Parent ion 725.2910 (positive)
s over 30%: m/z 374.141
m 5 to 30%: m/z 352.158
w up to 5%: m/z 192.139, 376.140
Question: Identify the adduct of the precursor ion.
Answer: [2M+Na]+
Question: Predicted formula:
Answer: C18H25NO4S
Question: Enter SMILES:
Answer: COc1ccc2c(c1)CC(C)N(C(=O)CC1CCS(=O)(=O)C1)C2C
Question: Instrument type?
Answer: Bruker timsTOF Pro 2
Question: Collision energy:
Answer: 20/40/60 eV combined
Question: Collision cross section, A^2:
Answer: 260.4
